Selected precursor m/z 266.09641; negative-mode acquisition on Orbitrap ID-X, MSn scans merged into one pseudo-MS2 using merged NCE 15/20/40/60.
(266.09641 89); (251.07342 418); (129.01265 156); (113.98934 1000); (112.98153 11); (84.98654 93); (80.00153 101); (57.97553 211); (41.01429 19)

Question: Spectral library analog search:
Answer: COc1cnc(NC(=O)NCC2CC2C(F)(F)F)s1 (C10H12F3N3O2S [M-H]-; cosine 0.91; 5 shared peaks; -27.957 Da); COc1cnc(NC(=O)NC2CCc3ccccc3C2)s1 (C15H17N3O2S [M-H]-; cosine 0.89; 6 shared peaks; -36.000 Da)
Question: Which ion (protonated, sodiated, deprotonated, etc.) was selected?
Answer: [M-H]-
Question: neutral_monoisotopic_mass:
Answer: 267.1041
Question: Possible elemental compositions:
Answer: C10H19FNO4P (+0.4 ppm), C12H17N3O2S (-1.7 ppm), C13H18NO3P (+4.7 ppm); 10 CHNOPSFCl formulas within 5 ppm
Question: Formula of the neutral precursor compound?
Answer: C12H17N3O2S
Question: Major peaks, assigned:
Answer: 251.07342 C11H13N3O2S-; 129.01265 C4H5N2OS-; 113.98934 C3H2N2OS-; 84.98654 C2HN2S-
Question: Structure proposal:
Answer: COc1cnc(NC(=O)NCC2CC=CCC2)s1
